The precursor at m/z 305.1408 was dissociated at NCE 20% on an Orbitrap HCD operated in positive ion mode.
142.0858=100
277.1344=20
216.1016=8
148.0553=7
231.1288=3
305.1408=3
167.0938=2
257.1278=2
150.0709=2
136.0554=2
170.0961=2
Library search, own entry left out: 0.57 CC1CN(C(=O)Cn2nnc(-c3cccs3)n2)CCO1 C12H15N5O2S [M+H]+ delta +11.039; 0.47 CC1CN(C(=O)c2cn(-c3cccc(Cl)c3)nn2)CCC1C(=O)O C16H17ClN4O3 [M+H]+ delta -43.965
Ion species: [M+H]+
Which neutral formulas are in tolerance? C15H17FN4O2 (-0.1 ppm), C11H22F2O7 (+0.5 ppm), C12H18F2N4O3 (-3.9 ppm), C10H17F5N4O (+4.2 ppm), C14H21FO6 (+4.3 ppm); 17 CHNOPSFCl formulas within 5 ppm
Best-fit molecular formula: C15H17FN4O2
Class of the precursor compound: Organoheterocyclic compounds > Azoles > Triazoles
Which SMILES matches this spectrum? O=C(O)C1CCN(Cc2cnnn2-c2ccccc2F)CC1
